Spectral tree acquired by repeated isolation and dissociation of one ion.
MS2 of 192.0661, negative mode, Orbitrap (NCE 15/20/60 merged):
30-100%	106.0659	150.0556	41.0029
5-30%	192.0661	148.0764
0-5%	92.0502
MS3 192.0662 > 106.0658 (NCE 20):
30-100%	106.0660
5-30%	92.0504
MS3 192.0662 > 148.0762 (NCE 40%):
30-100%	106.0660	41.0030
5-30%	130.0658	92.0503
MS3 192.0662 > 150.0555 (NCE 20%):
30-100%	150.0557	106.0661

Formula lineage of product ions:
C10H10NO3- -(C3H2O3)-> C7H8N-
C10H10NO3- -(CO2)-> C9H10NO-
C10H10NO3- -(C2H2O)-> C8H8NO2-
1. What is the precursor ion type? [M-H]-
2. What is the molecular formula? C10H11NO3
3. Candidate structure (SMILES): CC(=O)N(C)c1ccccc1C(=O)O
